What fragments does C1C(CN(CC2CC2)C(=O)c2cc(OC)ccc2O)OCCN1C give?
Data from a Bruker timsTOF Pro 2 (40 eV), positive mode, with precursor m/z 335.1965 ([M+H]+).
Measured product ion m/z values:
mz:88.076 abundance:9 id:C4H10NO+, mz:95.050 abundance:7 id:C6H7O+, mz:100.076 abundance:6 id:C5H10NO+, mz:102.092 abundance:4 id:C5H12NO+, mz:112.076 abundance:3 id:C6H10NO+, mz:114.092 abundance:37 id:C6H12NO+, mz:123.045 abundance:13 id:C7H7O2+, mz:131.119 abundance:35 id:C6H15N2O+, mz:151.040 abundance:100 id:C8H7O3+, mz:163.040 abundance:3 id:C9H7O3+, mz:177.092 abundance:4, mz:185.166 abundance:43 id:C10H21N2O+.
